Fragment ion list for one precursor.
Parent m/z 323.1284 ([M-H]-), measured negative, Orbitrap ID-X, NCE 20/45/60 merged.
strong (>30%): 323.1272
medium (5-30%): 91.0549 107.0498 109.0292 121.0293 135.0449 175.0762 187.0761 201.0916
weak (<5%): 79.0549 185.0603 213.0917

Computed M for [M-H]-: 323.1284 + 1.0073 = 324.1357
For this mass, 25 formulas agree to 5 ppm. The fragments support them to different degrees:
C10H18F2N6O4 -0.3 ppm, 100%
C15H21ClN4O2 +1.2 ppm, 100%
C20H20O4 -1.5 ppm, 100%
Rather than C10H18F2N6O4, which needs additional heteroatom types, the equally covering C20H20O4 is selected (-1.5 ppm, RDBE 11).
Explained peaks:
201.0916 C13H13O2-, loss of C7H6O2
135.0449 C8H7O2-, loss of C12H12O2
109.0292 C6H5O2-, loss of C14H14O2
107.0498 C7H7O-, loss of C13H12O3
91.0549 C7H7-, loss of C13H12O4
NPClassifier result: Shikimates and Phenylpropanoids; Isoflavonoids; Isoflavanones
Compound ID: Glabridin; molecular formula C20H20O4; SMILES CC1(C)C=Cc2c(ccc3c2OCC(c2ccc(O)cc2O)C3)O1
